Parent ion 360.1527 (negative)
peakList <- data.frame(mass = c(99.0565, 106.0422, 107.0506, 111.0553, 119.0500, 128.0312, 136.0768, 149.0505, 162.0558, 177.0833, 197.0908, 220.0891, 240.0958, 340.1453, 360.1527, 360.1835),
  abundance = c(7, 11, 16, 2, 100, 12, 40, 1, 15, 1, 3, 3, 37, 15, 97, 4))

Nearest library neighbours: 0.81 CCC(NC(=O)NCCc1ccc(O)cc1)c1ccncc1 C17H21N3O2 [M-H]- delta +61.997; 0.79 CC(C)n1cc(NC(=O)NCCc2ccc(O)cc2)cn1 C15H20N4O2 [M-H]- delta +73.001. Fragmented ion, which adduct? [M-H]-. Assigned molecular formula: C19H21F2N3O2. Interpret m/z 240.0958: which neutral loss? C8H8O. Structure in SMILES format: O=C(NCCc1cccc(O)c1)NC1CCN(c2c(F)cccc2F)C1. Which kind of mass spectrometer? Bruker timsTOF Pro 2. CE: 20/40/60 eV combined. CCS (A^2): 184.2.
